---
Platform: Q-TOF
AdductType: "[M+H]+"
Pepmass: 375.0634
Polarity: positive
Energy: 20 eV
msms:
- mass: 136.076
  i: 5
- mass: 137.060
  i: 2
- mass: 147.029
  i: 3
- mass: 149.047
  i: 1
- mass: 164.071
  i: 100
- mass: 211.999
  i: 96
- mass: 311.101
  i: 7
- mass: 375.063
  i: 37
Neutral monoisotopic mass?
374.0548
Possible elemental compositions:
C17H15Cl2F3N2 (-0.8 ppm), C10H11FN8O5S (+1.1 ppm), C15H13F3N2O4S (+3.5 ppm), C13H13F3N6S2 (-9.1 ppm); 187 CHNOPSFCl formulas within 10 ppm
Neutral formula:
C15H13F3N2O4S
Report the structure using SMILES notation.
COc1ccc2c(c1)N(S(=O)(=O)c1ccc(C(F)(F)F)nc1)CCO2
